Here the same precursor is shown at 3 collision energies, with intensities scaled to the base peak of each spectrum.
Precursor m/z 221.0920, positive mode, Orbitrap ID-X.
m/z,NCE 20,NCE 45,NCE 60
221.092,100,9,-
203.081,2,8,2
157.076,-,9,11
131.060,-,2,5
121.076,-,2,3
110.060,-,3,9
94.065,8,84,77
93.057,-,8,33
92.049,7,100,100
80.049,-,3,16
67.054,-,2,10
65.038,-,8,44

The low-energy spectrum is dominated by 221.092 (C11H13N2O3+), the high-energy spectrum by 92.049 (C6H6N+).
ADDUCT: [M+H]+
FRAGMENTS: 157.076 C10H9N2+, 94.065 C6H8N+, 93.057 C6H7N+, 92.049 C6H6N+, 80.049 C5H6N+
FORMULA: C11H12N2O3
SMILES: O=C(O)C1CC(=O)N(Cc2cccnc2)C1
